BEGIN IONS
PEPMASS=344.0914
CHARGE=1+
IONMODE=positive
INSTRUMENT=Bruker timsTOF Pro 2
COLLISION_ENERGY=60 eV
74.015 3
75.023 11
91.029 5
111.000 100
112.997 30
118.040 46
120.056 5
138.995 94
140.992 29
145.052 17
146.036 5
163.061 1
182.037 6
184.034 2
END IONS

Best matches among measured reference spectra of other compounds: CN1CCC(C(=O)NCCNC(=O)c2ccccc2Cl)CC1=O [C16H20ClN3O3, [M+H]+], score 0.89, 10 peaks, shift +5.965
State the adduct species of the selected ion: [M+H]+
Formula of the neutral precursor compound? C16H14ClN5O2
Structure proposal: O=C(NCCNC(=O)c1nccn2ccnc12)c1ccc(Cl)cc1
